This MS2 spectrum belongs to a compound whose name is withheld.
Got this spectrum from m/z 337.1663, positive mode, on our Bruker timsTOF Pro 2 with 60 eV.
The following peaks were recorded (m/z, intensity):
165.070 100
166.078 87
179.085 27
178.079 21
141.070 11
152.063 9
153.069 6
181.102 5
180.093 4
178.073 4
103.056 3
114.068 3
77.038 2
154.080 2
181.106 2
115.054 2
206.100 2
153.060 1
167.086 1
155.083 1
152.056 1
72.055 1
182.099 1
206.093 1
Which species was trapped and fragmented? [M+H]+
Proposed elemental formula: C19H20N4O2
What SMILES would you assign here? Cc1nc(CNC(=O)NCCc2cccc(-c3ccccc3)c2)no1
Known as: 1-(2-{[1,1'-biphenyl]-3-yl}ethyl)-3-[(5-methyl-1,2,4-oxadiazol-3-yl)methyl]urea
